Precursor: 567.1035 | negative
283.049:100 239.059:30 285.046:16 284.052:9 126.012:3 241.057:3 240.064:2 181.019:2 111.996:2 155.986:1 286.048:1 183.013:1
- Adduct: [2M-H]-
- what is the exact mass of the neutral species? 284.0564
- Elemental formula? C12H13ClN2O4
- Precursor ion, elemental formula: C24H25Cl2N4O8-
- Annotated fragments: 283.049 C12H12ClN2O4-; 239.059 C11H12ClN2O2-
- Rings/DBs: 7
- Assigned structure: O=C(O)CC1COCCN1C(=O)c1ccc(Cl)cn1
- MS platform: Bruker timsTOF Pro 2
- Collision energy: stepped 20/40/60 eV
- CCS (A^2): 220.6
